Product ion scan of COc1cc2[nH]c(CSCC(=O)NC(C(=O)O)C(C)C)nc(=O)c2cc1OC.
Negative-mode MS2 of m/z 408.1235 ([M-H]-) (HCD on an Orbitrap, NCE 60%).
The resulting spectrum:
MZ=41.998|INT=24 CNO-
MZ=71.967|INT=5 C2OS-
MZ=72.975|INT=38 C2HOS-
MZ=116.071|INT=100 C5H10NO2-
MZ=144.048|INT=11 C6H10NOS-
MZ=161.034|INT=8 C8H5N2O2-
MZ=189.029|INT=43 C9H5N2O3-
MZ=204.052|INT=29
MZ=205.006|INT=8 C9H5N2O2S-
MZ=218.985|INT=8
MZ=233.001|INT=15 C10H5N2O3S-
MZ=234.009|INT=13
MZ=235.016|INT=4
MZ=247.017|INT=4
MZ=248.024|INT=10
MZ=272.102|INT=4
